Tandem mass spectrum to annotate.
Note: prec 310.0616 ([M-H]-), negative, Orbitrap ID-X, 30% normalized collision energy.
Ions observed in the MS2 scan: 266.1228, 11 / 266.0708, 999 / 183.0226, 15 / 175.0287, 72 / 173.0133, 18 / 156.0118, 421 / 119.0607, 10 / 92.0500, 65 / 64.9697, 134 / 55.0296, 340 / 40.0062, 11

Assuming [M-H]-, what neutral mass results? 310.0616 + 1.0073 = 311.0689 Da.
Within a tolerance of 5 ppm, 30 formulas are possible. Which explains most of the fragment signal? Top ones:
C11H13N5O4S +0.2 ppm, 99%
C8H11F2N5O6 +3.7 ppm, 93%
C6H13F4N5O3S +4.4 ppm, 75%
C10H17NO8S +4.5 ppm, 81%
Note: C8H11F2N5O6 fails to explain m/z 64.9697, but C11H13N5O4S accounts for it as HO2S-.
Top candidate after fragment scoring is C11H13N5O4S at +0.2 ppm with RDBE 8.
Fragment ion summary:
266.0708 C10H12N5O2S-, loss of carbon dioxide (CO2)
175.0287 C4H7N4O2S-, loss of C7H5NO2
156.0118 C6H6NO2S-, loss of C5H6N4O2
92.0500 C6H6N-, loss of C5H6N4O4S
64.9697 HO2S-, loss of C11H11N5O2
The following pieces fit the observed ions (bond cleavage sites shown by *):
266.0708 *c1cc(S(=O)(=O)NCc2nncn2C)cnc1C
175.0287 *S(=O)(=O)NCc1nncn1C
156.0118 *c1cc(S(*)(=O)=O)cnc1C
92.0500 *c1cnc(C)c(*)c1
The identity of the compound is c1(C)ncc(S(=O)(=O)NCc2nncn2C)cc1C(=O)O, formula C11H13N5O4S.
